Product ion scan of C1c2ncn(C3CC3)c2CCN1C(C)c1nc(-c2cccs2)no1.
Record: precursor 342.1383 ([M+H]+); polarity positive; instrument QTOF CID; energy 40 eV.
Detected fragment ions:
190.1346: 1.00
135.0926: 0.63
149.1082: 0.15
137.0176: 0.12
147.0900: 0.09
180.0602: 0.05
